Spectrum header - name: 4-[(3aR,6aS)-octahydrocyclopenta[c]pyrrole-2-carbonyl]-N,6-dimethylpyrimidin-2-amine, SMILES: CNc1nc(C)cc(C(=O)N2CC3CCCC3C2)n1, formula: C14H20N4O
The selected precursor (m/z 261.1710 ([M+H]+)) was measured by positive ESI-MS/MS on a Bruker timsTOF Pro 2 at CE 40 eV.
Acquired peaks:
msms = [(81.045, 280), (95.061, 918, "C5H7N2+"), (97.077, 67), (110.097, 48, "C7H12N+"), (122.072, 999, "C6H8N3+"), (124.087, 129, "C6H10N3+"), (150.067, 41, "C7H8N3O+"), (261.172, 104, "C14H21N4O+")]
